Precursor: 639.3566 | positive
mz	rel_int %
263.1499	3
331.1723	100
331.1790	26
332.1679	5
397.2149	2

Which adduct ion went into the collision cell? [2M+Na]+. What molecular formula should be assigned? C15H24N4O3. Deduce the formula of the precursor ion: C30H48N8NaO6+. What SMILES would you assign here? CCCC(=O)N1CCC(n2cnc(C(=O)OCC)c2N)CC1. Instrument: Bruker timsTOF Pro 2. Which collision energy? 40 eV. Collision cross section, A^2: 263.9.
